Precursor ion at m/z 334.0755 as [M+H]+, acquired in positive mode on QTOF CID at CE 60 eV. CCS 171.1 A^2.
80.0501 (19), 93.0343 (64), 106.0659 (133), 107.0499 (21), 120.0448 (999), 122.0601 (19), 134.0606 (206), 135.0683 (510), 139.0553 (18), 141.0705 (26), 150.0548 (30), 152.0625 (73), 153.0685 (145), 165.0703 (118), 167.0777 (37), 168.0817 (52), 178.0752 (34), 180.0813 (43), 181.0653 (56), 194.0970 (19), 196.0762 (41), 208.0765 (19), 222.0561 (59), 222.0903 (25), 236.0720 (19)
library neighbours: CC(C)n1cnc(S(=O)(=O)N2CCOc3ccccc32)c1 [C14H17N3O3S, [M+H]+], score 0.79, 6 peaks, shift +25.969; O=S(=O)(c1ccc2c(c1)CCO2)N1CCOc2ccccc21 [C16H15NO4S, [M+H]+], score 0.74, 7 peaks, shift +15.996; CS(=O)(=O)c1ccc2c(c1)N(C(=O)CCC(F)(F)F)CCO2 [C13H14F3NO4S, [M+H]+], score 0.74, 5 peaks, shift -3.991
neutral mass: 333.0671
candidate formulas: C16H15NO5S (+3.4 ppm), C17H8FN5O2 (+6.1 ppm), C10H16N5O4PS (+6.5 ppm), C11H19ClF2NO4P (-7.8 ppm); 76 CHNOPSFCl formulas within 10 ppm
formula: C16H15NO5S
precursor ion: C16H16NO5S+
fragments: 135.0683 C8H9NO+, 134.0606 C8H8NO+, 120.0448 C7H6NO+, 106.0659 C7H8N+, 93.0343 C6H5O+
groups: carboxylic acid, aniline nitrogen, sulfonamide, benzene ring
smiles: c1(S(=O)(=O)N2CCOc3ccccc32)ccc(C)cc1C(=O)O
